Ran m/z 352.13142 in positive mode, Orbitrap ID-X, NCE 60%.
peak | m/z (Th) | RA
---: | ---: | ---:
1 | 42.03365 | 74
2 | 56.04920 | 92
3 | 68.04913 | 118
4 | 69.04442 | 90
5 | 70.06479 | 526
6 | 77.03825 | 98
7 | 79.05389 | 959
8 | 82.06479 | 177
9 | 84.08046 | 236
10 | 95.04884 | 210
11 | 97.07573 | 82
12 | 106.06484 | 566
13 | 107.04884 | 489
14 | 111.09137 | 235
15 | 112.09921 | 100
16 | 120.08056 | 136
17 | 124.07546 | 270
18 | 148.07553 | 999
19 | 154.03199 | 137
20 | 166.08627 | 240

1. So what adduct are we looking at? [M+H]+
2. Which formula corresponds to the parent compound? C16H21N3O4S
3. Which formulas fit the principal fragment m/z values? 148.07553 C9H10NO+; 124.07546 C7H10NO+; 111.09137 C6H11N2+; 107.04884 C7H7O+; 106.06484 C7H8N+; 95.04884 C6H7O+; 84.08046 C5H10N+; 70.06479 C4H8N+
4. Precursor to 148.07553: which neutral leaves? C7H12N2O3S
5. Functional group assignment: amide, lactam, sulfonamide, benzene ring, piperazine
6. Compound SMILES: CC(=O)Nc1cc(S(=O)(=O)N2CCN(C3CC3)C(=O)C2)ccc1C
